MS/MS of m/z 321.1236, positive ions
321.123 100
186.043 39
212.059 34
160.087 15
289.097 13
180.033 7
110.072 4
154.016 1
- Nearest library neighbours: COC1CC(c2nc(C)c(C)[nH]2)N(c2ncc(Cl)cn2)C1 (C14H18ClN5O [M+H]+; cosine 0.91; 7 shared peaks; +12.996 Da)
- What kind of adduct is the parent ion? [M+H]+
- Possible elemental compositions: C11H17F5N2O3 (+1.2 ppm), C7H16F4N8S (+2.6 ppm), C14H17ClN6O (+3.4 ppm), C14H16F4N2O2 (+4.8 ppm), C12H24F3O2PS (-7.3 ppm); 60 CHNOPSFCl formulas within 10 ppm
- What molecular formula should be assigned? C14H17ClN6O
- Which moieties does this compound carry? methoxy, pyrrolidine, pyrimidine, aryl chloride
- Structure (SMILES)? COC1CC(c2nc(C3CC3)n[nH]2)N(c2ncc(Cl)cn2)C1
- Which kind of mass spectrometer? Bruker timsTOF Pro 2
- Which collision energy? 20 eV
- Collision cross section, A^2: 173.7
